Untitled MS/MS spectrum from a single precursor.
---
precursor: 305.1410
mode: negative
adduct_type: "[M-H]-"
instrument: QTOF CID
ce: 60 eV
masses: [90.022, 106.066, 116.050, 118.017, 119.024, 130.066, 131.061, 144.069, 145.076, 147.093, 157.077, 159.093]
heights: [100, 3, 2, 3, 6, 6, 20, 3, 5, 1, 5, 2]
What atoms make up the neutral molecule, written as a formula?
C18H18N4O
Deduced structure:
Cc1cccc2c1N(C1CC1)CCN2C(=O)c1c[nH]c(C#N)c1
Compound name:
4-(4-cyclopropyl-5-methyl-1,2,3,4-tetrahydroquinoxaline-1-carbonyl)-1H-pyrrole-2-carbonitrile
